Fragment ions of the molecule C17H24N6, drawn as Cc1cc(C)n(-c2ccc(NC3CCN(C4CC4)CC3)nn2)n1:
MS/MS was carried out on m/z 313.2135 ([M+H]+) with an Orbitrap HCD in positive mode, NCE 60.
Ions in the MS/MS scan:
mz	norm. int.	annotation
242.1397	156	C13H16N5+
124.1116	568	C8H14N+
96.0804	325	C6H10N+
84.0804	167	C5H10N+
82.0647	189	C5H8N+
70.0648	487	C4H8N+
67.0539	187	C5H7+
55.0540	999	C4H7+
